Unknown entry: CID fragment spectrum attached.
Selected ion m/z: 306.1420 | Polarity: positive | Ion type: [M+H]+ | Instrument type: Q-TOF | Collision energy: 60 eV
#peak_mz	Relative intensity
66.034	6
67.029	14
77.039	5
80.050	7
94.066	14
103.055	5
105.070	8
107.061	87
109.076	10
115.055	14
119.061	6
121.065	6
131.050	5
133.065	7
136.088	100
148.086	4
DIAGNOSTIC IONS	77.039 = phenyl
FORMULA	C16H17F2N3O
SMILES	Cc1cc(C)nc(N2CCc3ccc(OC(F)F)cc3C2)n1
